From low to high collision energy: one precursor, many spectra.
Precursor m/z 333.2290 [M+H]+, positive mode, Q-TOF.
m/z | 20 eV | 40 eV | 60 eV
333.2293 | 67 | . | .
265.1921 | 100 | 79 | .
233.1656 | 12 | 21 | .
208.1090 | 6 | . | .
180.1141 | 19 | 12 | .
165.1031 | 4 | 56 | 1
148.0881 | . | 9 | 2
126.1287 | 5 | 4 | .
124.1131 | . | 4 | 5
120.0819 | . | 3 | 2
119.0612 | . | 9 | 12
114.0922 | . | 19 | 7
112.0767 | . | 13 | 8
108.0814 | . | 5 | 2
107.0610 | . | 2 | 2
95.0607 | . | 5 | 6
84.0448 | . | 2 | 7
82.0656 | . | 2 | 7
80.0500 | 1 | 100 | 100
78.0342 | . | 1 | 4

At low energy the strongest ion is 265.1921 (C15H25N2O2+), but at high energy 80.0500 (C5H6N+) outgrows it.
Top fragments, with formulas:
265.1921 C15H25N2O2+; 233.1656 C14H21N2O+; 180.1141 C9H14N3O+; 165.1031 C9H13N2O+; 119.0612 C7H7N2+; 114.0922 C6H12NO+; 112.0767 C6H10NO+; 80.0500 C5H6N+
State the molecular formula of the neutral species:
C18H28N4O2
Annotated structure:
COC1CC(c2ncc[nH]2)N(CC(=O)N(C2CCCC2)C2CC2)C1
